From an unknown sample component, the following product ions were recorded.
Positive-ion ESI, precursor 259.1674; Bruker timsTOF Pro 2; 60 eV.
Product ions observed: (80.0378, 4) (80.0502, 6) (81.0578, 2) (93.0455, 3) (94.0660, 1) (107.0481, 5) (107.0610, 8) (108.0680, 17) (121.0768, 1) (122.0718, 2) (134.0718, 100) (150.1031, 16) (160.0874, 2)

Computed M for [M+H]+: 259.1674 - 1.0073 = 258.1601
9 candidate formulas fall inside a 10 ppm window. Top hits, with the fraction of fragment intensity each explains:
C10H19FN6O -1.2 ppm, 31%
C13H18N6 +3.2 ppm, 81%
C7H20F2N6O2 -5.6 ppm, 20%
C10H22N6S -9.8 ppm, 21%
Formula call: C13H18N6 | +3.2 ppm | RDBE 8
Fragment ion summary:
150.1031 C8H12N3+, loss of C5H7N3
134.0718 C7H8N3+, loss of C6H11N3
108.0680 C6H8N2+, loss of C7H11N4
107.0610 C6H7N2+, loss of C7H12N4
107.0481 C5H5N3+, loss of C8H14N3
80.0378 C4H4N2+, loss of C9H15N4
Pieces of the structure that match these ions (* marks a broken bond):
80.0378 *c1cc(*)ncn1
Structure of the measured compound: 4-[3-(5-methyl-1H-1,2,4-triazol-3-yl)azetidin-1-yl]-6-(propan-2-yl)pyrimidine, C13H18N6, Cc1nc(C2CN(c3cc(C(C)C)ncn3)C2)n[nH]1.
